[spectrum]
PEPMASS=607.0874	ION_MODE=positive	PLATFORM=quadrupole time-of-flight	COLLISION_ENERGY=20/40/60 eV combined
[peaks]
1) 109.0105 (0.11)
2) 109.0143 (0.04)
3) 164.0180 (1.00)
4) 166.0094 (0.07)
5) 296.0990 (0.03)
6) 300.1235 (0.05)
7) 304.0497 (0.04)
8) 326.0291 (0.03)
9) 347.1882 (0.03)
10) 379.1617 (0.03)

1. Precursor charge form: [2M+H]+
2. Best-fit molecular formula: C15H13NO2S2
3. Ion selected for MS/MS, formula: C30H27N2O4S4+
4. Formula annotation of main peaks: 164.0180 C8H6NOS+, 109.0105 C6H5S+
5. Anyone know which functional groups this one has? benzene ring; thiophene
6. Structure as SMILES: Cc1cccc(S(=O)Cc2ncc(-c3cccs3)o2)c1
